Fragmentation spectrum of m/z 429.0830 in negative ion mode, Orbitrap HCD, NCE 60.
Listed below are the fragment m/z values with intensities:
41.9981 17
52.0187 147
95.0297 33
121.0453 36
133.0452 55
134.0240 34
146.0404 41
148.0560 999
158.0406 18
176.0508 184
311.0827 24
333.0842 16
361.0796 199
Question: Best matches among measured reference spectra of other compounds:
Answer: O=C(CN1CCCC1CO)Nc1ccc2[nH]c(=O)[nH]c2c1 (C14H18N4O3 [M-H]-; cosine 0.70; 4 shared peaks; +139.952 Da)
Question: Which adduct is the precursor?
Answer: [M+Cl]-
Question: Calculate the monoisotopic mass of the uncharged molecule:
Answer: 394.1140
Question: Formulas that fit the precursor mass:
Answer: C9H24ClFN8O2S2 (-0.1 ppm), C19H17F3N2O4 (-1.1 ppm), C11H20Cl2N10O2 (-3.0 ppm), C16H27ClN2O3S2 (-4.0 ppm); 93 CHNOPSFCl formulas within 5 ppm
Question: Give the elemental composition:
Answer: C19H17F3N2O4
Question: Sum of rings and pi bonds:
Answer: 11
Question: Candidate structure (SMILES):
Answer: O=C(OC)N1CCc2ccc(F)cc2C1C(=O)Nc1cccc(OC(F)F)c1
